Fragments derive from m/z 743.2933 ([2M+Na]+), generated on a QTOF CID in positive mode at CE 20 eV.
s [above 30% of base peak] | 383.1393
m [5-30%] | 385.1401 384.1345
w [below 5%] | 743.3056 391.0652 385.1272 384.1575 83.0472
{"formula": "C19H24N2O3S", "precursor_ion": "C38H48N4NaO6S2+", "groups": "amide, methoxy, benzene ring, thiophene", "smiles": "COc1ccccc1N(C)C(=O)c1sc(NC(=O)C(C)(C)C)cc1C", "name": "5-(2,2-dimethylpropanamido)-N-(2-methoxyphenyl)-N,3-dimethylthiophene-2-carboxamide"}
